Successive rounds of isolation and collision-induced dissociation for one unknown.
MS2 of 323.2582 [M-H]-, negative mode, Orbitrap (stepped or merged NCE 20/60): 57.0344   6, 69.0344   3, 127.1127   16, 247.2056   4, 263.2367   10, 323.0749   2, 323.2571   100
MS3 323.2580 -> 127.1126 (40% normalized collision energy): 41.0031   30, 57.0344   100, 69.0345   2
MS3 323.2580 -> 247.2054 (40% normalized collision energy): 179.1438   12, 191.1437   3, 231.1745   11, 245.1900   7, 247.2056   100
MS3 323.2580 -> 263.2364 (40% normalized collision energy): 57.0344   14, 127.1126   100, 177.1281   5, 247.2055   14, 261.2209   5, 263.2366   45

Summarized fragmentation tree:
C20H35O3- -(C12H20O2)-> C8H15O-
C20H35O3- -(C3H8O2)-> C17H27O-
C20H35O3- -(C2H4O2)-> C18H31O-
{"formula": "C20H36O3", "smiles": "CC(CCC1C(C)(O)CCC2C(C)(C)CCCC21C)CC(=O)O", "name": "Labdanolic acid"}
